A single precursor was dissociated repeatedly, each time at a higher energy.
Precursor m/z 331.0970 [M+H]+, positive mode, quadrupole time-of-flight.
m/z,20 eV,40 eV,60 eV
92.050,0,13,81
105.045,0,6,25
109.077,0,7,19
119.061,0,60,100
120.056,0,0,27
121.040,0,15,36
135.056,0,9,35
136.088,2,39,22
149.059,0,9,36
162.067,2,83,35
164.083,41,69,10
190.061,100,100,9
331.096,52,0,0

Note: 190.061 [C9H8N3O2+] is the top peak at low CE, replaced by 119.061 [C7H7N2+] once the energy is high.
Q: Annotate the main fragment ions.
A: 190.061 C9H8N3O2+; 164.083 C8H10N3O+; 136.088 C7H10N3+; 135.056 C7H7N2O+; 120.056 C6H6N3+; 119.061 C7H7N2+; 105.045 C6H5N2+
Q: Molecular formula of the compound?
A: C16H15ClN4O2
Q: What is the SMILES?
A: Cn1nc(-c2ccco2)cc1NC(=O)NCc1cccc(Cl)c1
